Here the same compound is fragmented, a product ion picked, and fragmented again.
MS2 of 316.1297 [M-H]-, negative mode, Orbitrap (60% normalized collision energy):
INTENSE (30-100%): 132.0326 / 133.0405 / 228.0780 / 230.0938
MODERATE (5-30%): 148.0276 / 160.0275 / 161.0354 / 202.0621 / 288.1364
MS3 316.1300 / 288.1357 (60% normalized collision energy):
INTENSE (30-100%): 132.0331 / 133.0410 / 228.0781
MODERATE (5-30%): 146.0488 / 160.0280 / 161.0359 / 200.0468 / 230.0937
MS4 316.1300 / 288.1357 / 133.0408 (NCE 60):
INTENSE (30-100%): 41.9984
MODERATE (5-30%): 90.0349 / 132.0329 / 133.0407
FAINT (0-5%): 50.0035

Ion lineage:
C16H18N3O4-, minus CO gives C15H18N3O3-, minus C8H13NO2 gives C7H5N2O-
What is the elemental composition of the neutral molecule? C16H19N3O4
Report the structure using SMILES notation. c12ccc(C(=O)N3CCCC3C(C)(C)O)cc1[nH]c(=O)c(=O)[nH]2
